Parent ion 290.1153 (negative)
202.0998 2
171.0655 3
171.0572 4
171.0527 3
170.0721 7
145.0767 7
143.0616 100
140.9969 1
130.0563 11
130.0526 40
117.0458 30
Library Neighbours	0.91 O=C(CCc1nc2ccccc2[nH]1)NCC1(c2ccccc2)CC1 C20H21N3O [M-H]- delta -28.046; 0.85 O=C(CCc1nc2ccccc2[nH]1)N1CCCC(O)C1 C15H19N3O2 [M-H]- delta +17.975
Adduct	[M-H]-
Formula	C14H17N3O4
Fragments	170.0721 C10H8N3-, 145.0767 C9H9N2-, 143.0616 C9H7N2-, 130.0526 C5H8NO3-, 117.0458 C7H5N2-
Groups	carboxylic acid, amide, alcohol, benzene ring, imidazole
Smiles	CC(O)(CNC(=O)CCc1nc2ccccc2[nH]1)C(=O)O
Instrument	Bruker timsTOF Pro 2
Collision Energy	60 eV
Ccs	164.7
